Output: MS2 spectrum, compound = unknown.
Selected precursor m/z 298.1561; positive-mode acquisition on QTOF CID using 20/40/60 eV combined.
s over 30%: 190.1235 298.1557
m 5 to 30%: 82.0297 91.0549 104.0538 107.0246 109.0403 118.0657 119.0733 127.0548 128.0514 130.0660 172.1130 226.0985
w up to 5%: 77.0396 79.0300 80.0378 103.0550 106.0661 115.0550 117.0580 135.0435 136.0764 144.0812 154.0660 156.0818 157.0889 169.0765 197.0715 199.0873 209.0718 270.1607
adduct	[M+H]+
formula	C17H19N3O2
smiles	CC1(C)COC(c2ccccc2)CN1C(=O)c1cncnc1
